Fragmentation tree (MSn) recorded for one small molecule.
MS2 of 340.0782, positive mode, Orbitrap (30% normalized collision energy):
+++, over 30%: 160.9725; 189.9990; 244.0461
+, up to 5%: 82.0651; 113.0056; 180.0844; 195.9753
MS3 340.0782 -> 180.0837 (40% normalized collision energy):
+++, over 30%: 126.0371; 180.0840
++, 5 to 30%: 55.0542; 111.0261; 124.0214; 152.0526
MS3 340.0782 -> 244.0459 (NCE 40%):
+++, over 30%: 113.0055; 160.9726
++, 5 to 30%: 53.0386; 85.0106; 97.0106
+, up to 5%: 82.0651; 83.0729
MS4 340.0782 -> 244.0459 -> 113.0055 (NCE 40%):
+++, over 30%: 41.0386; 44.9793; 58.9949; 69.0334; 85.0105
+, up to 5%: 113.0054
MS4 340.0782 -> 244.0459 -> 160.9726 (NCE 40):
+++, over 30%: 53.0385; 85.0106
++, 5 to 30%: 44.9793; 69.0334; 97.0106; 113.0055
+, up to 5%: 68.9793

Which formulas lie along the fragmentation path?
C14H18N3O3S2+ -(C4H4N2O)-> C10H14NO2S2+ -(C5H9N)-> C5H5O2S2+
1. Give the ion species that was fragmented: [M+H]+
2. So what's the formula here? C14H17N3O3S2
3. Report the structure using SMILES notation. Cc1ccc(S(=O)(=O)N2CCCC(Oc3ncccn3)C2)s1
